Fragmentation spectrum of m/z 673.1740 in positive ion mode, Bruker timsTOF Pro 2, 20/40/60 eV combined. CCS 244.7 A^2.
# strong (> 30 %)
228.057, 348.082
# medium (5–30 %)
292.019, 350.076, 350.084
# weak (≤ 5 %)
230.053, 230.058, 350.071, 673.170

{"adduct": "[2M+Na]+", "formula": "C14H19N3O2S2", "smiles": "CN(Cc1nccs1)c1ccc(S(=O)(=O)C(C)(C)C)nc1", "name": "N-methyl-6-(2-methylpropane-2-sulfonyl)-N-[(1,3-thiazol-2-yl)methyl]pyridin-3-amine"}
